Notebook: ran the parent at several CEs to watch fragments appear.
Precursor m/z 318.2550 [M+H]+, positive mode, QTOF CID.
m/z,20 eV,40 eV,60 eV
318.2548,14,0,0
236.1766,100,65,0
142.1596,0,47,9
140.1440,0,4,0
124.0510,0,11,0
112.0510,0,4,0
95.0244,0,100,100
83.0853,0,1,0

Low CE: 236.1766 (C13H22N3O+) most intense. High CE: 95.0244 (C4H3N2O+) most intense.
- Elemental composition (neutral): C19H31N3O
- Annotated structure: C1CCC(n2ccc(C(=O)N3CCC(CC(C)(C)C)C3)n2)CC1
